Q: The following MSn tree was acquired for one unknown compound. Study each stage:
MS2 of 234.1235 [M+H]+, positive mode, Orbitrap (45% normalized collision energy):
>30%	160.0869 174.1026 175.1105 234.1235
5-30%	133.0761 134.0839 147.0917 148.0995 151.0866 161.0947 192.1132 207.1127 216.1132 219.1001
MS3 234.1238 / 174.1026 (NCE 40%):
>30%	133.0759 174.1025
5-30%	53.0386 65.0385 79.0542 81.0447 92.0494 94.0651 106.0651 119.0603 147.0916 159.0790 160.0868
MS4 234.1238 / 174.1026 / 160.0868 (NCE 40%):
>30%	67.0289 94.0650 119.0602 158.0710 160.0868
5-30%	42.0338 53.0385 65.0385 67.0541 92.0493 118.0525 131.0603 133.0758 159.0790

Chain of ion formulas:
C12H16N3O2+, minus C2H4O2 gives C10H12N3+, minus CH2 gives C9H10N3+
{"formula": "C12H15N3O2", "smiles": "Cc1cc2nc(C)c(CCC(=O)O)c(C)n2n1"}
